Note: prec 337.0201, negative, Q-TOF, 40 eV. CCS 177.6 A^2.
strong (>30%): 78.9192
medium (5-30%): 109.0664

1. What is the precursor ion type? [M-H]-
2. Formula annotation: C14H15BrN2O3
3. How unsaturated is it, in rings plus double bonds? 8
4. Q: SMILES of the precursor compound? Cc1ccc(CCC(=O)Nc2cc(Br)c(=O)n(C)c2)o1
